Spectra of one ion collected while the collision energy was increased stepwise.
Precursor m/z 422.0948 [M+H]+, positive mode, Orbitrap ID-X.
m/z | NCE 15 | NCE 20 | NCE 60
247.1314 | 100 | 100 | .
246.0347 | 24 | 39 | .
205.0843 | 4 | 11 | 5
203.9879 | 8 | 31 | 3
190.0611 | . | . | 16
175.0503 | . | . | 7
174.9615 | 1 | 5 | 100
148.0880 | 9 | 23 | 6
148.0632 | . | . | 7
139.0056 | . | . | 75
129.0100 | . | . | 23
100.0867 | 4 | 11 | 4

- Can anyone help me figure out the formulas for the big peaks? 246.0347 C10H13ClNO2S+; 205.0843 C10H11N3O2+; 203.9879 C7H7ClNO2S+; 174.9615 C6H4ClO2S+
- Determine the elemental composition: C19H20ClN3O4S
- SMILES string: COc1ccc(-c2noc(CN(C(C)C)S(=O)(=O)c3ccc(Cl)cc3)n2)cc1
